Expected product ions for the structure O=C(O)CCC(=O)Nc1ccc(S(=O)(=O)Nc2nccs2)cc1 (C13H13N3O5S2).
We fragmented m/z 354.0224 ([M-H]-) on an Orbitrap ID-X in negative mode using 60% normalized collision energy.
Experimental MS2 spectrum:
STRONG, over 30%: 107.0372 97.9940 92.0501 91.0423. MEDIUM, 5 to 30%: 156.0119 155.0041 148.0763 99.0083 65.0141. WEAK, up to 5%: 57.9753 55.0185.
